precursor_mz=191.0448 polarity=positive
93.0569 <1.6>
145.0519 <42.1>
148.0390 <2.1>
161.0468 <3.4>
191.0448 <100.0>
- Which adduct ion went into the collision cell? [M+H]+
- Neutral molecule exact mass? 190.0378
- Formulas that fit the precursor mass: C7H8F2N2S (-0.5 ppm), C6H10ClF3O (+1.6 ppm), C9H6N2O3 (-1.7 ppm), C5H10F3O2P (+2.5 ppm)
- What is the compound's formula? C9H6N2O3
- Annotate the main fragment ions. 145.0519 C9H7NO+
- Precursor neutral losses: NO2 (a nitro radical) to 145.0519
- Note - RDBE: 8
- What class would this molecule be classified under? Quinolines and derivatives / Nitroquinolines and derivatives
- Report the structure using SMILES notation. O=[N+]([O-])c1ccc(O)c2ncccc12
- Proposed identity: Nitroxoline
- Instrument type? Orbitrap ID-X
- Energy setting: NCE 20%
